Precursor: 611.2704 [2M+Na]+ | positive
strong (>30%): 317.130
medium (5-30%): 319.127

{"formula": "C15H22N2O2S", "instrument": "Bruker timsTOF Pro 2", "collision_energy": "40 eV", "ccs": "240.8"}
